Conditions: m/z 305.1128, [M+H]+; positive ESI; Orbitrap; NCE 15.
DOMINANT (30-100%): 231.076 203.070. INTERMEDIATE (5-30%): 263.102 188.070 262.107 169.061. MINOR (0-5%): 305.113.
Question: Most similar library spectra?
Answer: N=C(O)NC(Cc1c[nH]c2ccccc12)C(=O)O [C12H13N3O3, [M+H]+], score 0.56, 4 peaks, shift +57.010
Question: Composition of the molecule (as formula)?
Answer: C15H16N2O5
Question: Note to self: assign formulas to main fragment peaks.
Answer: 263.102 C13H15N2O4+; 231.076 C12H11N2O3+; 203.070 C12H11O3+
Question: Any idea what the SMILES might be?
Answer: COC(=O)C1C2c3ccccc3OC1(C)NC(=O)N2C(C)=O
Question: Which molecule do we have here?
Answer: (Chimeric precursor selection)
